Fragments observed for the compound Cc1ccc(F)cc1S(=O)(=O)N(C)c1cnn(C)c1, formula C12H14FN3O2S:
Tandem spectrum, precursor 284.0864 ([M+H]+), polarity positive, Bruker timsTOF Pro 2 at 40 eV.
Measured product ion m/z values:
68.0496, 21
69.0448, 102 C3H5N2+
70.0521, 34
83.0603, 145 C4H7N2+
84.0683, 55
93.0449, 29 C5H5N2+
96.0557, 214 C4H6N3+
110.0715, 1000 C5H8N3+
